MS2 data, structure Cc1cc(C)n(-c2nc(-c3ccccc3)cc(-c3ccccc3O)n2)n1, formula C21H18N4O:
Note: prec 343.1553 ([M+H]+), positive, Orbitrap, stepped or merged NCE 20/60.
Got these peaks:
Strong (>30%) at m/z 343.1548 [C21H19N4O+].
Medium (5-30%) at m/z 247.0865 [C16H11N2O+]; 219.0917 [C15H11N2+]; 299.1183; 144.0442.
Weak (<5%) at m/z 104.0493; 205.0650; 300.1258; 122.0710; 103.0540; 302.1290; 129.0445.
